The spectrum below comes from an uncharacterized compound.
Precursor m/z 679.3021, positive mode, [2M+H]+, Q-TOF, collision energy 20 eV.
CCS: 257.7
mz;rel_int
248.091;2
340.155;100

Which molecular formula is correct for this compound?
C20H21NO4
Compound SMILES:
O=C(O)CN(Cc1ccccc1)C(=O)c1cccc(C2CCOC2)c1
